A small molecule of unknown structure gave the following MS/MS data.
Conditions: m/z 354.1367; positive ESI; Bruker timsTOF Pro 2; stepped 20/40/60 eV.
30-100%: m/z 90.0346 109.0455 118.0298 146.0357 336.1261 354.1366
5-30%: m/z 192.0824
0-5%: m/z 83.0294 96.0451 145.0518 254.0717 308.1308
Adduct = [M+H]+
Neutral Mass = 353.1288
Precursor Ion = C18H17FN5O2+
Fragments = 336.1261 C18H15FN5O+; 192.0824 C11H11FNO+; 109.0455 C7H6F+
Neutral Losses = H2O (water) to 336.1261
Diagnostic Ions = 109.0455 = fluorobenzyl
Formula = C18H16FN5O2
Rdbe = 13
Groups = amide; lactam; benzene ring; aryl fluoride
Smiles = O=C(NC1CCN(Cc2ccc(F)cc2)C1=O)c1ccc2[nH]nnc2c1
Name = N-{1-[(4-fluorophenyl)methyl]-2-oxopyrrolidin-3-yl}-1H-1,2,3-benzotriazole-5-carboxamide
